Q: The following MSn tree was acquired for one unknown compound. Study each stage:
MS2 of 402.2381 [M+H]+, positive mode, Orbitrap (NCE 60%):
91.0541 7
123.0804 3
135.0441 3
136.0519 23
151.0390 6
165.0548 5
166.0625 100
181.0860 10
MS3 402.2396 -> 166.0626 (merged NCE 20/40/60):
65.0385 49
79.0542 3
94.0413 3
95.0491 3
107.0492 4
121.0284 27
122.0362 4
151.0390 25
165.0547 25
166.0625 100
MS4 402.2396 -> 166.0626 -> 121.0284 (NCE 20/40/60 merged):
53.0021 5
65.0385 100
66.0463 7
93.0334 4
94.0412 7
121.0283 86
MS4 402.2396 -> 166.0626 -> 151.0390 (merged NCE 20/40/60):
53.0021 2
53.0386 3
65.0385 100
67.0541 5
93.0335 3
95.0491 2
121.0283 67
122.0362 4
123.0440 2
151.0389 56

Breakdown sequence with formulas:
C22H32N3O4+ -(C13H22N3O)-> C9H10O3+ -(C2H5O)-> C7H5O2+
C22H32N3O4+ -(C13H22N3O)-> C9H10O3+ -(CH3)-> C8H7O3+
Q: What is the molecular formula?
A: C22H31N3O4
Q: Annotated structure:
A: COc1ccc(CN2CCN(C(=O)Cn3c(C)ccc3C)CC2)c(OC)c1OC
Q: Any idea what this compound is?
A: 2-(2,5-dimethyl-1H-pyrrol-1-yl)-1-[4-(2,3,4-trimethoxybenzyl)piperazin-1-yl]ethanone
